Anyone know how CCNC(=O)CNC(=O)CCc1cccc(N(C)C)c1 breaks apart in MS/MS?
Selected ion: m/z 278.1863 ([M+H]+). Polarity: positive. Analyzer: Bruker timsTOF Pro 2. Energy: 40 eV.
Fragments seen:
strong (>30%): 134.097 148.113
medium (5-30%): 176.108 133.089 187.124
weak (<5%): 91.054 118.066 132.082 93.070 161.084 119.073 146.097
